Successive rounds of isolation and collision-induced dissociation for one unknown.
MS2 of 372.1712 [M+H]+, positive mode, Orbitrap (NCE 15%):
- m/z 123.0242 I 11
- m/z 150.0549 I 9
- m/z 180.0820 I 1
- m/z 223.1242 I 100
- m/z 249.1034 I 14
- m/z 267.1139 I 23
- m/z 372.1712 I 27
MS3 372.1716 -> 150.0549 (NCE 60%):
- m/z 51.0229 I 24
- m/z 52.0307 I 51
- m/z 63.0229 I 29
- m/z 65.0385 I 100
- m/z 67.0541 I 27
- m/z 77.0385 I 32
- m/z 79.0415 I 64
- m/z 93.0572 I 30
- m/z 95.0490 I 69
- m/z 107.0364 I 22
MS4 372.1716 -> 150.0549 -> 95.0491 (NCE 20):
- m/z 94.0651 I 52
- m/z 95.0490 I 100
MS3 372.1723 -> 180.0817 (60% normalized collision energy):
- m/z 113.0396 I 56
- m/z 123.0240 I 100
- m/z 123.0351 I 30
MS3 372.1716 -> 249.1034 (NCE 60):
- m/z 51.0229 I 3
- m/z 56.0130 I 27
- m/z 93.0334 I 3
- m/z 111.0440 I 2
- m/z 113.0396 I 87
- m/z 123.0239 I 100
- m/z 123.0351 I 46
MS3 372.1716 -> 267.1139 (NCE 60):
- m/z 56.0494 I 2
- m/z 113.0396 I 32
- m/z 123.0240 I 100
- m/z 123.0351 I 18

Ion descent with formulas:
C20H23FN3O3+ -(C12H15FN2O)-> C8H8NO2+ -(C2HNO)-> C6H7O+
C20H23FN3O3+ -(C10H12N2O2)-> C10H11FNO+
C20H23FN3O3+ -(C7H9NO)-> C13H14FN2O2+
Formula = C20H22FN3O3
Smiles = COc1ccccc1NC(=O)N1CCCN(C(=O)c2cccc(F)c2)CC1
